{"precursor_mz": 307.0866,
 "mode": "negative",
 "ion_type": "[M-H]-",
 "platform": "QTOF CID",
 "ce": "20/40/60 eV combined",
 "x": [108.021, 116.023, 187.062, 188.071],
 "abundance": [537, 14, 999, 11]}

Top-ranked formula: C13H16N4O3S
Q: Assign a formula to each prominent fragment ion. 187.062 C9H7N4O-, 108.021 C4H2N3O-
Predicted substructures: amide; sulfone; pyridine; pyrazole
Elucidated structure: CCS(=O)(=O)CCn1ccc(NC(=O)c2cccnc2)n1
